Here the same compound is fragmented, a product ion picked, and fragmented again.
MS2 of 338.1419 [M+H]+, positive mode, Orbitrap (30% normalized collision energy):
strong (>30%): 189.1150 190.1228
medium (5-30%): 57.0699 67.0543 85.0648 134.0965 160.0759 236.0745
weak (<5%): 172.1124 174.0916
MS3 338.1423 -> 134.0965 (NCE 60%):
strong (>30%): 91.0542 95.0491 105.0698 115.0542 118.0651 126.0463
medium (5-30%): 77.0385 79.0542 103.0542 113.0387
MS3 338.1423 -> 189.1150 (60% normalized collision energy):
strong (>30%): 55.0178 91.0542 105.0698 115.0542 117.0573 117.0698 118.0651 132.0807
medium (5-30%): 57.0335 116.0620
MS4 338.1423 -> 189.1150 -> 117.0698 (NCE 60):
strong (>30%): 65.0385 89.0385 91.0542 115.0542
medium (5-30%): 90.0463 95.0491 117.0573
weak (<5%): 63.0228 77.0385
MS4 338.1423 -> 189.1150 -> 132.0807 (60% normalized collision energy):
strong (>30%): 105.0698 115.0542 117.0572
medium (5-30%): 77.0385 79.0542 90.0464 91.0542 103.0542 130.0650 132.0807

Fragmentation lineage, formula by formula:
C17H24NO4S+ -(C8H12O4S)-> C9H12N+
C17H24NO4S+ -(C5H9O3S)-> C12H15NO+ -(C3H6NO)-> C9H9+
C17H24NO4S+ -(C5H9O3S)-> C12H15NO+ -(C3H5O)-> C9H10N+
{"formula": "C17H23NO4S", "smiles": "CC(C(=O)N1CCc2ccccc2C1)S(=O)(=O)C1CCOCC1"}
